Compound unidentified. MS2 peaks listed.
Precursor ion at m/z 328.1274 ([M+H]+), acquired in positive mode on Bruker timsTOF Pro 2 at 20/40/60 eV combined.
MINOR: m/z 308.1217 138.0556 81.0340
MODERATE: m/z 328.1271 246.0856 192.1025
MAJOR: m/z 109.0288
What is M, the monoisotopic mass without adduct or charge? 327.1195. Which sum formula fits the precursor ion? C15H17F3N3O2+. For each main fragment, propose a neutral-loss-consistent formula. 308.1217 C15H16F2N3O2+; 246.0856 C10H11F3N3O+; 192.1025 C11H14NO2+; 109.0288 C6H5O2+. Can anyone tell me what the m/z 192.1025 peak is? C11H14NO2+. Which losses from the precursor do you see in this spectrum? FH (hydrogen fluoride) to 308.1217. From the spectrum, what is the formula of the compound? C15H16F3N3O2. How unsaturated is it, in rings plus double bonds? 8. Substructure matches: amide, piperidine, furan, pyrazole, trifluoromethyl. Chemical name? 1-(3-methylfuran-2-carbonyl)-4-[3-(trifluoromethyl)-1H-pyrazol-1-yl]piperidine. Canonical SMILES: Cc1ccoc1C(=O)N1CCC(n2ccc(C(F)(F)F)n2)CC1.
